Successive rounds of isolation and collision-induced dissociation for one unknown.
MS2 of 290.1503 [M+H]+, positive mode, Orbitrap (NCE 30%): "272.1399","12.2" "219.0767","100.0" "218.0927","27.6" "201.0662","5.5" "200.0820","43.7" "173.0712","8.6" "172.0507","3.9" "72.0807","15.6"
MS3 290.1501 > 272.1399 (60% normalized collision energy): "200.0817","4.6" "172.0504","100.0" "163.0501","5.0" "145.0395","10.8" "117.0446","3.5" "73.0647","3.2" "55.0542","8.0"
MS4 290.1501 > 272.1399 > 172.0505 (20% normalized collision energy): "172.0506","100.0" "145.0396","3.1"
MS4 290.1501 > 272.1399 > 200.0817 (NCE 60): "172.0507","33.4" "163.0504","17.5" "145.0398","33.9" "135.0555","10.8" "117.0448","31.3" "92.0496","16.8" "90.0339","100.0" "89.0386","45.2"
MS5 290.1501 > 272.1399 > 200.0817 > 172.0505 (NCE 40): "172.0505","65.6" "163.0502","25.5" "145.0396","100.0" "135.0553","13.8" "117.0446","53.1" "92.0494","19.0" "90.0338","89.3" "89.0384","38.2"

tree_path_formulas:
C15H20N3O3+ -(H2O)-> C15H18N3O2+ -(C6H12O)-> C9H6N3O+
C15H20N3O3+ -(H2O)-> C15H18N3O2+ -(C4H8O)-> C11H10N3O+ -(C2H4)-> C9H6N3O+
Predicted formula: C15H19N3O3. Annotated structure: CCn1nc(C(=O)NC(C)(C)CO)c(=O)c2ccccc21.
